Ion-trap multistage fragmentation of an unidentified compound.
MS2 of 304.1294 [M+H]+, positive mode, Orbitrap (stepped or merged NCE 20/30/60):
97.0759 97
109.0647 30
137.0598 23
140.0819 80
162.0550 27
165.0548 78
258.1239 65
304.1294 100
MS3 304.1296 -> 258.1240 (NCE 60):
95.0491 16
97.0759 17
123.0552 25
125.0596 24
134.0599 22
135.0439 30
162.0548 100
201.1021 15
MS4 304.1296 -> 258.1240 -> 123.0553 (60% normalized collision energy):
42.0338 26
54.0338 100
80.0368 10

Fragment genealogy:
C15H18N3O4+ -(CH2O2)-> C14H16N3O2+ -(C8H9NO)-> C6H7N2O+
{"formula": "C15H17N3O4", "smiles": "n1(C)nc(C)cc1C(=O)NC(C(=O)O)c1ccc(OC)cc1"}
